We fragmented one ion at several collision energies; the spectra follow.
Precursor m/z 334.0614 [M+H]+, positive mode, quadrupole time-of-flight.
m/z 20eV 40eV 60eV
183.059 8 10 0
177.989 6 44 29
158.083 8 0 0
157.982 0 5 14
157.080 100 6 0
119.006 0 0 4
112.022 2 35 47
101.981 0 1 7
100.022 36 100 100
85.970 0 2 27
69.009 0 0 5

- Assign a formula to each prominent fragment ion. 177.989 C4H2F2N3OS+, 157.982 C4HFN3OS+, 157.080 C7H13N2S+, 112.022 C5H6NS+
- Chemical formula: C11H13F2N5OS2
- Give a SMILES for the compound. CCN(CCc1nccs1)C(=O)Nc1nnc(C(F)F)s1
